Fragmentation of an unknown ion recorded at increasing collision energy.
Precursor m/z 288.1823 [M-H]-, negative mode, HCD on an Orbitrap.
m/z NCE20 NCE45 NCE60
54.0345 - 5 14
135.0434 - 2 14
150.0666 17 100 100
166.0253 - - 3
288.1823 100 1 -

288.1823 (C15H22N5O-) is most intense at low collision energy but is overtaken by 150.0666 (C7H8N3O-) at high collision energy.
fragments	150.0666 C7H8N3O-, 135.0434 C6H5N3O-
formula	C15H23N5O
smiles	CCc1[nH]nc(NC(=O)c2cc(C(C)(C)C)nn2C)c1C
